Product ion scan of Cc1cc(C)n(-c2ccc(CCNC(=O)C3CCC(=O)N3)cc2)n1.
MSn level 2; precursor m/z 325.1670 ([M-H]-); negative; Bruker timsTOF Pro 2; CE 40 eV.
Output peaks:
- tall, > 30 %: 170.085	109.041	185.108	127.051
- medium, 5–30 %: 82.030
- short, ≤ 5 %: 184.101	144.082
CCS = 187.7
